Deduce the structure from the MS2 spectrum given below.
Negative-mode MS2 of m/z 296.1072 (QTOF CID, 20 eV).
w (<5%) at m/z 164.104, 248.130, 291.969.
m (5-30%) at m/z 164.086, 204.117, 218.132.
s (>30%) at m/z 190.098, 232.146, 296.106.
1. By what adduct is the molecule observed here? [M-H]-
2. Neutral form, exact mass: 297.1147
3. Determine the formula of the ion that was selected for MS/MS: C13H18N3O3S-
4. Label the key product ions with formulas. 232.146 C13H18N3O-; 218.132 C12H16N3O-; 190.098 C10H12N3O-
5. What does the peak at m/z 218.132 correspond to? C12H16N3O-
6. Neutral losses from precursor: O2S (sulfur dioxide) to 232.146
7. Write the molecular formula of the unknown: C13H19N3O3S
8. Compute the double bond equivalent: 6
9. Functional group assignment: amide, pyrazole
10. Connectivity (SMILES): CC1(C)C(NC(=O)c2cnn(C3CCC3)c2)CS1(=O)=O
